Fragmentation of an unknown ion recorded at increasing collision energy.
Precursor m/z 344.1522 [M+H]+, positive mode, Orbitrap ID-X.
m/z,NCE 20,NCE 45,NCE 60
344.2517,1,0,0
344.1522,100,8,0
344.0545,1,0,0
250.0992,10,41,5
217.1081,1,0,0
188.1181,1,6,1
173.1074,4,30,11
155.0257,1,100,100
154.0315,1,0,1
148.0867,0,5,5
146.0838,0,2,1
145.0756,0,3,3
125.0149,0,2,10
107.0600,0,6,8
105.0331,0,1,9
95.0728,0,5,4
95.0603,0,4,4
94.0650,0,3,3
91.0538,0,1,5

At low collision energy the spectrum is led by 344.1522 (C19H23ClN3O+); at high energy, 155.0257 (C8H8ClO+) takes over.
Fragments	250.0992 C14H17ClNO+, 173.1074 C11H13N2+, 155.0257 C8H8ClO+
Formula	C19H22ClN3O
Smiles	COc1cccc(CN2CCC3CN(c4ccccn4)CC32)c1Cl
